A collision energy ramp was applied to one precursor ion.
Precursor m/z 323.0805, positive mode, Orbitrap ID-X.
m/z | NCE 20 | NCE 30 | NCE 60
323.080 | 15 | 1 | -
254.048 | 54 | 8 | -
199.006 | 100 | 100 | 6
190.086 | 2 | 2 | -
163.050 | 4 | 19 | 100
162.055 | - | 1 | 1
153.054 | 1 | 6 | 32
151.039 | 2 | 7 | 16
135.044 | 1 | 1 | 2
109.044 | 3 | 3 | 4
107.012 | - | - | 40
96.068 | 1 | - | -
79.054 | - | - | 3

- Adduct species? [M+H]+
- Assign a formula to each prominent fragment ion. 254.048 C11H12NO4S+; 199.006 C8H7O4S+; 107.012 C6H3O2+
- MolecularFormula: C13H14N4O4S
- Elucidated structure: O=S(=O)(c1ccc2c(c1)OCCO2)N1CC(n2ccnn2)C1
